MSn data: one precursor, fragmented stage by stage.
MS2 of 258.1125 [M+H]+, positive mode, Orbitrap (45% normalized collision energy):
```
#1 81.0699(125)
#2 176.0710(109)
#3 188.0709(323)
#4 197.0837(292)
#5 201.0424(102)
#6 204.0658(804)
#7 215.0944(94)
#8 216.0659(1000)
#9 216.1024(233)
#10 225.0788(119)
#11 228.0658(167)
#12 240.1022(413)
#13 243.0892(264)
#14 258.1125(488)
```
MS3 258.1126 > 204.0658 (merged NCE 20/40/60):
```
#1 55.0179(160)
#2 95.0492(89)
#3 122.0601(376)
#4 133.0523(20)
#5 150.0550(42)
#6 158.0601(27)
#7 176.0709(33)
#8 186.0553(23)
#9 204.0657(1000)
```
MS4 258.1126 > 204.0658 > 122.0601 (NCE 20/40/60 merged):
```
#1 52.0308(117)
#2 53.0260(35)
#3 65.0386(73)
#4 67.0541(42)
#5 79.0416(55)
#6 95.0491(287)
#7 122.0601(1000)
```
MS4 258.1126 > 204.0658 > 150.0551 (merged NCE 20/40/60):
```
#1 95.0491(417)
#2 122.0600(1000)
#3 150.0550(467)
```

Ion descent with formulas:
C15H16NO3+ -(C4H6)-> C11H10NO3+ -(C3H2O)-> C8H8NO2+
Formula	C15H15NO3
Smiles	COc1ccc2[nH]c(=O)c3c(c2c1)OC(C)(C)C=C3
Name	Haplamine
Main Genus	Haplophyllum
